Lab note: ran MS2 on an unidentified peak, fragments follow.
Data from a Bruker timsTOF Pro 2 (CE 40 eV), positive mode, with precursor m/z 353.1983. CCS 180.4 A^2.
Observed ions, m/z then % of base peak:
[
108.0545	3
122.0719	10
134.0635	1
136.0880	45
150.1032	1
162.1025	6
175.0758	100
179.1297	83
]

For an [M+H]+ ion, the uncharged species has mass 353.1983 - 1.0073 = 352.1910 Da.
formula_candidates=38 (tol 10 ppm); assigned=C20H24N4O2; error=+3.1 ppm; rdbe=11
Top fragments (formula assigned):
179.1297 C9H15N4+, loss of C11H10O2
175.0758 C11H11O2+, loss of C9H14N4
162.1025 C9H12N3+, loss of C11H13NO2
136.0880 C7H10N3+, loss of C13H15NO2
122.0719 C6H8N3+, loss of C14H17NO2
Substructure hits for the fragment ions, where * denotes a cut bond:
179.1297 *N1CCCN(c2cccnn2)CC1
175.0758 *C(=O)c1ccc2c(c1O)CCCC2
162.1025 *CCCN(CC*)c1cccnn1
Verdict: O=C(c1ccc2c(c1O)CCCC2)N1CCCN(c2cccnn2)CC1 (formula C20H24N4O2).
